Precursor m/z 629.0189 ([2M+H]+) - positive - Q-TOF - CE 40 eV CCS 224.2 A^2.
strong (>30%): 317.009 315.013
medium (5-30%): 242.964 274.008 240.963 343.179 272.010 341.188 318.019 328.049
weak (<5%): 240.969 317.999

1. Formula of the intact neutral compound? C12H12BrFN2O2
